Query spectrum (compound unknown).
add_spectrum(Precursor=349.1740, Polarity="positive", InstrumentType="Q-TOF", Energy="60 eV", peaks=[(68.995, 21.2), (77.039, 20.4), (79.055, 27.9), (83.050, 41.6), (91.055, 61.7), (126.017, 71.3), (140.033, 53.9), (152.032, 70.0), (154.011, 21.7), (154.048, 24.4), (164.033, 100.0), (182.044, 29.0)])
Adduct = [M+H]+
Formula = C16H23F3N2O3
Smiles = CC1(C(=O)N2CCC(C3OCCC3NC(=O)C(F)(F)F)CC2)CC1
